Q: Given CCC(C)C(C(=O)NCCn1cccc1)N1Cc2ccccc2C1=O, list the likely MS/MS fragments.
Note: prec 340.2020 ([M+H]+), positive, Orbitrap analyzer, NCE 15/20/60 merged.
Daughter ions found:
202.123  100
230.118  49
146.060  43
134.060  36
69.069  17
340.202  6
